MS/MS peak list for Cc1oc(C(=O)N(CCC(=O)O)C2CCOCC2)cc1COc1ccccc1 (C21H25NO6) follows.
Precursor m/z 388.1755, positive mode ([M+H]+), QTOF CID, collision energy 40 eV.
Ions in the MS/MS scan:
MZ = { 94.042, 114.092, 121.029, 122.037, 128.062, 150.055, 192.066, 210.076, 215.071 };
ab = { 9, 2, 12, 18, 3, 5, 3, 3, 100 };
CCS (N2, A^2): 197.4
